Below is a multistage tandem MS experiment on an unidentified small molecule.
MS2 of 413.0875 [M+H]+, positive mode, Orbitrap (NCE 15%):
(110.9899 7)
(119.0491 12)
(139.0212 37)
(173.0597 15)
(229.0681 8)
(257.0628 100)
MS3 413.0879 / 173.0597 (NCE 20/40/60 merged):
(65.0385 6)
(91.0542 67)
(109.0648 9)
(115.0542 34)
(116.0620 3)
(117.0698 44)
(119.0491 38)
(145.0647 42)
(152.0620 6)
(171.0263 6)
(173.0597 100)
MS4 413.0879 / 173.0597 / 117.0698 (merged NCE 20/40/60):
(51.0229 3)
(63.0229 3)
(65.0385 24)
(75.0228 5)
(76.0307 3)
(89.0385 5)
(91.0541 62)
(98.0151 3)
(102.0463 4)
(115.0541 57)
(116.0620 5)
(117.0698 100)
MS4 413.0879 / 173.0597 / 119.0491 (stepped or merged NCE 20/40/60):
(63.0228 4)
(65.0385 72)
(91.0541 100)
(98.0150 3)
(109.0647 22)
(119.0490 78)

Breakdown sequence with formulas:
C22H21O4S2+, minus C11H12O2S2 gives C11H9O2+, minus C2O2 gives C9H9+
C22H21O4S2+, minus C11H12O2S2 gives C11H9O2+, minus C3H2O gives C8H7O+
formula	C22H20O4S2
smiles	Cc1ccc(C(=O)C(CC(=O)c2ccsc2)S(=O)(=O)c2ccc(C)cc2)cc1
name	1-(4-methylphenyl)-2-[(4-methylphenyl)sulfonyl]-4-(3-thienyl)-1,4-butanedione
